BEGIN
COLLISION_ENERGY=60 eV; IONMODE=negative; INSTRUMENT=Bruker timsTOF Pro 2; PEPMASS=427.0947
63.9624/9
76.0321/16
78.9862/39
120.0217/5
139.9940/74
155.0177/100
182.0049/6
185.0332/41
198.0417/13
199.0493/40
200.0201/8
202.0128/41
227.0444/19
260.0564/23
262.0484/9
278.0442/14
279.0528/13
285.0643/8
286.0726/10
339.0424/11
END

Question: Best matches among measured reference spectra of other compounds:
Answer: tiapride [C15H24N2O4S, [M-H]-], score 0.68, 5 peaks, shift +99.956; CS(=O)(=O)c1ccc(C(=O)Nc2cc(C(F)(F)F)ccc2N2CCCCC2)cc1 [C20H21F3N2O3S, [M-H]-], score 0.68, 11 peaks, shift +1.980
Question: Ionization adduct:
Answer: [M-H]-
Question: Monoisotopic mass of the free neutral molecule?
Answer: 428.1018
Question: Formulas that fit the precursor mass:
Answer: C19H19F3N2O4S (+0.5 ppm), C12H19F3N8O2S2 (-1.1 ppm), C14H22F6N2O2S2 (-1.7 ppm); 289 CHNOPSFCl formulas within 10 ppm
Question: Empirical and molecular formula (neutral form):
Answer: C19H19F3N2O4S
Question: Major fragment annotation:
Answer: 185.0332 C8H4F3N2-, 155.0177 C7H7O2S-, 139.9940 C6H4O2S-
Question: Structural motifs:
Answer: amide, sulfone, aniline nitrogen, benzene ring, morpholine, trifluoromethyl
Question: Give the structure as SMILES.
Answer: CS(=O)(=O)c1ccc(C(=O)Nc2cc(C(F)(F)F)ccc2N2CCOCC2)cc1
